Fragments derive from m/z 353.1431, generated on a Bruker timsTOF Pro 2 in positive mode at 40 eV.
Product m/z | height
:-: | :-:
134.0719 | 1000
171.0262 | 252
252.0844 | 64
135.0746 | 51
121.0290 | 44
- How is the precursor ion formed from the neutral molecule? [M+H]+
- Formula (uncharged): C16H18F2N4O3
- Any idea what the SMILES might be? COCc1nc2n(n1)CC(NC(=O)c1ccc(OC(F)F)cc1)CC2
